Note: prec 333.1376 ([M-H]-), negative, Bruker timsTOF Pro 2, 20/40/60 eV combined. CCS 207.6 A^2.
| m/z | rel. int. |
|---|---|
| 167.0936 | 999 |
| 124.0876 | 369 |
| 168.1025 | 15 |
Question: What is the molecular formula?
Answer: C16H19FN4O3
Question: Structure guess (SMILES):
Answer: Fc1ccc(C(CNC(=O)c2ncn(C(C)(C)C)n2)C(=O)O)cc1
